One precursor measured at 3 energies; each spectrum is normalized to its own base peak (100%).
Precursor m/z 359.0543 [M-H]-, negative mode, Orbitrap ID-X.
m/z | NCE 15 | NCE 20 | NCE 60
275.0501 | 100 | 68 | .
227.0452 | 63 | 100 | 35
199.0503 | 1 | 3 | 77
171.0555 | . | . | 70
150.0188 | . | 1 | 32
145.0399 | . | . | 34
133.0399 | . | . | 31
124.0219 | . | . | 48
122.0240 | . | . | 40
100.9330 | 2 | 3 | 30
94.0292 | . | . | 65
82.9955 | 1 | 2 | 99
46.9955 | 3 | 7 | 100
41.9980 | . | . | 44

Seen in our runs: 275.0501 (C13H11N2O3S-) tops the low-energy scan, 46.9955 (CH3S-) tops the high-energy scan.
{"fragments": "275.0501 C13H11N2O3S-, 227.0452 C12H7N2O3-, 199.0503 C11H7N2O2-, 150.0188 C7H4NO3-, 133.0399 C7H5N2O-, 124.0219 C6H6NS-, 122.0240 C6H4NO2-, 94.0292 C5H4NO-", "formula": "C17H16N2O3S2", "smiles": "c1(C(=O)NCC(O)(c2ccoc2)c2cccs2)cccnc1SC"}
